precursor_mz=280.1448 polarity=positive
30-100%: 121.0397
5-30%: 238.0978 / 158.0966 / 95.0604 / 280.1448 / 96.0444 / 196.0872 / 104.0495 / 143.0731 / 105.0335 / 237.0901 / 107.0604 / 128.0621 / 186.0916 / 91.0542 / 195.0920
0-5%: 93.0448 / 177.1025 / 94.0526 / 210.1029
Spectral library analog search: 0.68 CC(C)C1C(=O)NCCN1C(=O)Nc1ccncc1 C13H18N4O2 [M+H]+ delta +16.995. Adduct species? [M+H]+. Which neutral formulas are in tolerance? C17H17N3O (+1.3 ppm), C9H18F5N3O (+1.9 ppm), C14H18FN3O2 (-2.8 ppm), C15H22NO2P (-4.6 ppm); 7 CHNOPSFCl formulas within 5 ppm. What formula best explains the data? C17H17N3O. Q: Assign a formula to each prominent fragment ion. 238.0978 C14H12N3O+; 237.0901 C14H11N3O+; 186.0916 C12H12NO+; 121.0397 C6H5N2O+; 107.0604 C6H7N2+; 95.0604 C5H7N2+; 94.0526 C5H6N2+; 93.0448 C5H5N2+. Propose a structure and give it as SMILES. CCCc1c(-c2ccccc2)[nH]n(-c2ccccn2)c1=O. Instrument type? Orbitrap ID-X. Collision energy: 45% (normalized).
